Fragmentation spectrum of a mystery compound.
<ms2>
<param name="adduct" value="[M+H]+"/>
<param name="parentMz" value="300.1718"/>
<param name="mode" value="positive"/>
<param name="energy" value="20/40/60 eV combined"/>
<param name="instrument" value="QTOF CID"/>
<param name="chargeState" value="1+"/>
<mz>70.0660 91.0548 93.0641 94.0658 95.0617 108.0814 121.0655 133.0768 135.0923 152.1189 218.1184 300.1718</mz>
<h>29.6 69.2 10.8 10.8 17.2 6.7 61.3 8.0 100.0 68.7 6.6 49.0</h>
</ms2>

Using [M+H]+, the arithmetic 300.1718 - 1.0073 gives 299.1645 Da for M.
formula_candidates=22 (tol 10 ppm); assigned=C17H21N3O2; error=+3.8 ppm; rdbe=9
Going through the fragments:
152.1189 C8H14N3+, loss of C9H8O2
135.0923 C8H11N2+, loss of C9H11NO2
121.0655 C8H9O+, loss of C9H13N3O
95.0617 C5H7N2+, loss of C12H15NO2
94.0658 C6H8N+, loss of C11H14N2O2
91.0548 C7H7+, loss of C10H15N3O2; benzyl/tropylium
70.0660 C4H8N+, loss of C13H14N2O2; pyrrolinium (proline/pyrrolidine immonium)
Our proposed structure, O(C)c1ccccc1CC(=O)N1CCCC1c1cnn(C)c1, matches the formula C17H21N3O2.
